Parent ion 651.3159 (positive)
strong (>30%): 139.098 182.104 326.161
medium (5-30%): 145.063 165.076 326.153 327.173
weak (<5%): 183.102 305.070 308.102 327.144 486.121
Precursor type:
[2M+H]+
MolecularFormula:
C17H19N5O2
Which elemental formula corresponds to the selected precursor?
C34H39N10O4+
Annotate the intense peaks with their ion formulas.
326.161 C17H20N5O2+; 182.104 C7H12N5O+; 165.076 C7H9N4O+; 145.063 C10H9O+; 139.098 C6H11N4+
Resolved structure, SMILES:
CC(NC(=O)NCc1nnc2n1CCC2)c1cc2ccccc2o1
Name:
1-[1-(1-benzofuran-2-yl)ethyl]-3-({5H,6H,7H-pyrrolo[2,1-c][1,2,4]triazol-3-yl}methyl)urea
Instrument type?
Bruker timsTOF Pro 2
Energy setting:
40 eV
CCS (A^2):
241.2
